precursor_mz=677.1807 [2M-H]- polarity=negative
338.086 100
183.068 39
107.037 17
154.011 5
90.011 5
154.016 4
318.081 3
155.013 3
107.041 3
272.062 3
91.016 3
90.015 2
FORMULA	C17H11F2N5O
RDBE	14
GROUPS	amide, nitrile, benzene ring, pyrazole, aryl fluoride
SMILES	N#Cc1cnn(-c2cccc(C(=O)Nc3ccc(F)c(F)c3)c2)c1N
INSTRUMENT	Bruker timsTOF Pro 2
COLLISION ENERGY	60 eV
CCS	243.6
